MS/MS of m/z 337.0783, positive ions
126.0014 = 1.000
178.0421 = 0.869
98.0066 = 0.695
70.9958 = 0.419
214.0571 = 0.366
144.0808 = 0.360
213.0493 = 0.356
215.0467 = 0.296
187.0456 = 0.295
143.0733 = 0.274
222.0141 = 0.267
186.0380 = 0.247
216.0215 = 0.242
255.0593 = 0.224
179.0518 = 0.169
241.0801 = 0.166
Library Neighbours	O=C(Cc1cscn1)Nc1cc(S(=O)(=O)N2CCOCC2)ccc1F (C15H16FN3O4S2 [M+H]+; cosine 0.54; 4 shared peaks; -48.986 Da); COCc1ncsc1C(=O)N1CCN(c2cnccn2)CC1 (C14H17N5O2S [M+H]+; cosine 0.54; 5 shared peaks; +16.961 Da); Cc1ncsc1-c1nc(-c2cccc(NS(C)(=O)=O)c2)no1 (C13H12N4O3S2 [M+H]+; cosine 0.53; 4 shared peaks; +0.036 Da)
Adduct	[M+H]+
Candidate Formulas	C14H11ClF2N6 (+2.5 ppm), C16H17ClN2O2S (+3.3 ppm), C15H19Cl2FO3 (+4.4 ppm), C17H9F5N2 (+7.2 ppm), C13H18ClF5S (-8.2 ppm); 110 CHNOPSFCl formulas within 10 ppm
Formula	C16H17ClN2O2S
Fragments	178.0421 C10H9ClN+, 126.0014 C5H4NOS+, 98.0066 C4H4NS+
Smiles	C(OC)c1ncsc1C(=O)N1CCCc2cc(Cl)cc(C)c21
Name	6-chloro-1-[4-(methoxymethyl)-1,3-thiazole-5-carbonyl]-8-methyl-1,2,3,4-tetrahydroquinoline
Instrument	Bruker timsTOF Pro 2
Collision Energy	60 eV
